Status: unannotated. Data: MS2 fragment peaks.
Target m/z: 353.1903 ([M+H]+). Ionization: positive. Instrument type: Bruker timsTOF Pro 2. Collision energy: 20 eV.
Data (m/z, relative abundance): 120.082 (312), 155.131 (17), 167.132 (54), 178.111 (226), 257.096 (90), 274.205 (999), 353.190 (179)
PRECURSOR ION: C18H29N2O3S+
FRAGMENTS: 274.205 C17H26N2O+, 178.111 C10H14N2O+, 120.082 C8H10N+
FORMULA: C18H28N2O3S
RDBE: 6
SMILES: Cc1ccccc1N(CC(=O)N(C)C1CCCCCC1)S(C)(=O)=O
